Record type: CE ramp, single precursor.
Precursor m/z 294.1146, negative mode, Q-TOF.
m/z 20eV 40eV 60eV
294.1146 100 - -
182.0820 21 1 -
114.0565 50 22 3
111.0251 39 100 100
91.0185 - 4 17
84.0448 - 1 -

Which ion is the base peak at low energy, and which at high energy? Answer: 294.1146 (C15H17FNO4-) and 111.0251 (C6H4FO-), respectively.
Adduct: [M-H]-
Fragments: 182.0820 C9H12NO3-; 114.0565 C5H8NO2-; 111.0251 C6H4FO-; 91.0185 C6H3O-
Formula: C15H18FNO4
Name: 1-[4-(4-fluorophenoxy)butanoyl]pyrrolidine-3-carboxylic acid
Smiles: O=C(O)C1CCN(C(=O)CCCOc2ccc(F)cc2)C1
